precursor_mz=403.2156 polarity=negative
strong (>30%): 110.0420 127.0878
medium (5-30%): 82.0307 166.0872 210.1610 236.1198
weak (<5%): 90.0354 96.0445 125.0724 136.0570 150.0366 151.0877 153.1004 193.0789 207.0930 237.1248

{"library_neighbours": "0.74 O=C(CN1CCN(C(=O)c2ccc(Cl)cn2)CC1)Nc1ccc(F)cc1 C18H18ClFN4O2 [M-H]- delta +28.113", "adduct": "[M-H]-", "neutral_mass": "404.2224", "candidate_formulas": "C21H29FN4O3 (+1.3 ppm), C17H35ClF2N2O4 (-6.1 ppm), C15H34ClFN4O5 (+6.7 ppm); 76 CHNOPSFCl formulas within 10 ppm", "formula": "C21H29FN4O3", "smiles": "CCC(=O)N1CCCCC1C(=O)N1CCN(CC(=O)Nc2ccc(F)cc2)CC1", "instrument": "Bruker timsTOF Pro 2", "collision_energy": "60 eV", "ccs": "191.2"}
